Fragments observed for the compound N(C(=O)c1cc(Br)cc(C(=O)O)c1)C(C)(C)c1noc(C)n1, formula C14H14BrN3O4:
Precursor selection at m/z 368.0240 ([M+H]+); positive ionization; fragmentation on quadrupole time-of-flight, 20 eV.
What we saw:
368.025	407	C14H15BrN3O4+
283.992	450	C11H11BrNO3+
243.961	943	C8H7BrNO3+
226.935	999	C8H4BrO3+
125.072	986	C6H9N2O+
83.062	152	C4H7N2+
CCS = 180.0
